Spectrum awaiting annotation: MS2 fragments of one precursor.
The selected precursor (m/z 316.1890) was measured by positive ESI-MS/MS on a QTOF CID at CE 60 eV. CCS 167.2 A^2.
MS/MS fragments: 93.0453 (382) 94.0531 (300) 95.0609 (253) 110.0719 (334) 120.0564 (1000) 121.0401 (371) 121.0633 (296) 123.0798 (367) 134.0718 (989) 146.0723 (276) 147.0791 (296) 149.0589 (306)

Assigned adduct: [M+H]+. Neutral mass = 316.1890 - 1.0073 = 315.1817 Da.
A 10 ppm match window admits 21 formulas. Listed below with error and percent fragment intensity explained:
C12H22FN7O2 -0.6 ppm, 95%
C13H26N5O2P -2.2 ppm, 95%
C15H21N7O +3.1 ppm, 100%
Consensus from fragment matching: C15H21N7O (+3.1 ppm error, RDBE 9).
Identify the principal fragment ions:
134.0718 C7H8N3+, loss of C8H14N4O
121.0401 C6H5N2O+, loss of C9H17N5
120.0564 C6H6N3+, loss of C9H16N4O
110.0719 C5H8N3+, loss of C10H14N4O
93.0453 C5H5N2+, loss of C10H17N5O
Candidate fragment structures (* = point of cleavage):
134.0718 *Nc1cccnc1N(C)C
121.0401 *C(=O)Nc1cccnc1*
110.0719 *Cc1nnc(C)n1C*
93.0453 *Nc1cccnc1*
Identified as Cc1nnc2n1CC(C(=O)Nc1cccnc1N(C)C)N(C)C2 (molecular formula C15H21N7O).
No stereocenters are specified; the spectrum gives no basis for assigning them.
